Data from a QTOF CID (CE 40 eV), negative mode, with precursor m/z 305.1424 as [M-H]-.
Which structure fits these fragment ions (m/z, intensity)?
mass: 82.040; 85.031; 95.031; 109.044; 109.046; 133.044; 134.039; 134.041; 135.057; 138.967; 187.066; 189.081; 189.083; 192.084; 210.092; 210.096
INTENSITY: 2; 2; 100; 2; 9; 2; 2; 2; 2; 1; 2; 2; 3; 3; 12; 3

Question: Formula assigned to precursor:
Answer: C15H18FN4O2-
Question: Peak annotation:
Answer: 109.046 C7H6F-, 95.031 C6H4F-
Question: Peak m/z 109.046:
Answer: C7H6F-
Question: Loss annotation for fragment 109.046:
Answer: C8H12N4O2
Question: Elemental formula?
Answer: C15H19FN4O2
Question: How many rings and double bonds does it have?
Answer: 8
Question: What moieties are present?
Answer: carboxylic acid; tertiary amine; benzene ring; aryl fluoride
Question: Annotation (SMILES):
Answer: Cn1cc(CN(CCCC(=O)O)Cc2ccc(F)cc2)nn1
